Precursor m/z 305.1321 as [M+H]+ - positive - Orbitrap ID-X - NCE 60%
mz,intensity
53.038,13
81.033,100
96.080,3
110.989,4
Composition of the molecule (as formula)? C16H20N2O2S. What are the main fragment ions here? 110.989 C5H3OS+; 81.033 C5H5O+; 53.038 C4H5+. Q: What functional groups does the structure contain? amide, tertiary amine, piperidine, furan, thiophene. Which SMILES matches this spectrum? O=C(NCC1CCN(Cc2ccco2)CC1)c1cccs1.
